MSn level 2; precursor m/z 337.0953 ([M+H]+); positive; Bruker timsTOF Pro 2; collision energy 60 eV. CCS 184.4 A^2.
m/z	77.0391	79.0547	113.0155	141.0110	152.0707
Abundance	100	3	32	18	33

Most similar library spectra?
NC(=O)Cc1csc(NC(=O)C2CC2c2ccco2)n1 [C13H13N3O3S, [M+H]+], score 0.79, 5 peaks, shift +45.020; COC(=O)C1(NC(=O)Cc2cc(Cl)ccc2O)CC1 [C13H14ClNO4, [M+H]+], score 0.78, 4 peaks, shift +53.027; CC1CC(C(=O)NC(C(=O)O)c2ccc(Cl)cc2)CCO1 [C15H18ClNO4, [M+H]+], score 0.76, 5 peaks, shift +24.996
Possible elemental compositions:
C16H17ClN2O4 (+1.0 ppm), C9H22ClFN4O2S2 (+7.0 ppm), C9H22ClN2O7P (+8.1 ppm); 95 CHNOPSFCl formulas within 10 ppm
Which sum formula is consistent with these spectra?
C16H17ClN2O4
Formula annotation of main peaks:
152.0707 C8H10NO2+, 141.0110 C7H6ClO+, 113.0155 C6H6Cl+, 79.0547 C6H7+, 77.0391 C6H5+
In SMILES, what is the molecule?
CC(C)(C)c1cc(C(=O)NC(C(=O)O)c2ccc(Cl)cc2)no1
